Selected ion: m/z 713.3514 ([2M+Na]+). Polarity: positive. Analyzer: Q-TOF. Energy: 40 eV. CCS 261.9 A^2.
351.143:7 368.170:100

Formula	C17H23N5O3
